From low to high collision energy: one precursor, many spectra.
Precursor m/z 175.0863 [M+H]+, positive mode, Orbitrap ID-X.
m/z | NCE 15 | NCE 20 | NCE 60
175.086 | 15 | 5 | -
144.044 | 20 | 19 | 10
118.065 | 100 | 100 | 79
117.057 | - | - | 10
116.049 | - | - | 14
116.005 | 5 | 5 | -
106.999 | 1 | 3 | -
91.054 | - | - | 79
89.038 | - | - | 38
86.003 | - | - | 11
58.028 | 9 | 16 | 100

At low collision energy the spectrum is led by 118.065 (C8H8N+); at high energy, 58.028 (C2H4NO+) takes over.
fragments	144.044 C9H6NO+, 118.065 C8H8N+, 116.049 C8H6N+, 58.028 C2H4NO+
formula	C10H10N2O
np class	Alkaloids / Tryptophan alkaloids / Simple indole alkaloids
name	N-methyl-1H-indole-2-carboxamide
smiles	CNC(=O)c1cc2ccccc2[nH]1
reported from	Neosartorya pseudofischeri, Aspergillus fischeri
